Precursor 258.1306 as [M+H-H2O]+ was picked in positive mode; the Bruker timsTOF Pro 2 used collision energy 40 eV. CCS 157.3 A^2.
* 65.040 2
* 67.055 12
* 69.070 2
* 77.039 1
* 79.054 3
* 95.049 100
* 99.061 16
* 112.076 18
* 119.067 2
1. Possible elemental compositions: C13H19F2NO3 (+2.1 ppm), C11H21F4NS (+2.9 ppm), C13H22FNO2S (-6.0 ppm), C6H16F3N7O2 (+7.7 ppm); 14 CHNOPSFCl formulas within 10 ppm
2. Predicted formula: C13H19F2NO3
3. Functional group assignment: carboxylic acid; amide
4. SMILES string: FC1(F)CCC(C(=O)NC2CCCC2C(=O)O)CC1
